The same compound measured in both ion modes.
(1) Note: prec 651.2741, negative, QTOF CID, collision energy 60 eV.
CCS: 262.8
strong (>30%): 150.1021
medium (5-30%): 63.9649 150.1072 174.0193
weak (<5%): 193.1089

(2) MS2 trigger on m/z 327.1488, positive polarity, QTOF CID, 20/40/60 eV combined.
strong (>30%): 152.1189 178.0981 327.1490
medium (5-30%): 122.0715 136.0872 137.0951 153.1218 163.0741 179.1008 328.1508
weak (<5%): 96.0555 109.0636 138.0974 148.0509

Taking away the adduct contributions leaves 326.1407 from 651.2741 as [2M-H]-, 326.1415 from 327.1488 as [M+H]+.
1. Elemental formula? C14H22N4O3S
2. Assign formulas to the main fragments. from the [M+H]+ precursor, 178.0981 C9H12N3O+, 152.1189 C8H14N3+, 136.0872 C7H10N3+
3. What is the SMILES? CC1(NC(=O)Nc2ccc(C(C)(C)C)nn2)CCS(=O)(=O)C1
